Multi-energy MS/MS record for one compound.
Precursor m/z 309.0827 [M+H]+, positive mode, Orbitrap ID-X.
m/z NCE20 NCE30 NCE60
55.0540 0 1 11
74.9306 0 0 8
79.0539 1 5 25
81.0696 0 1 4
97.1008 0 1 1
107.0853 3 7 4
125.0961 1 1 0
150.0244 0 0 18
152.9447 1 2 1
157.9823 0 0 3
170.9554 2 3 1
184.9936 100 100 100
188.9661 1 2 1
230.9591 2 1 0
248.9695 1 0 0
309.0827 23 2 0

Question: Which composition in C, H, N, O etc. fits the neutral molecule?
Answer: C15H17ClN2OS
Question: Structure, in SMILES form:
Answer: O=C(CCC1CCCC1)Nc1nc2ccc(Cl)cc2s1
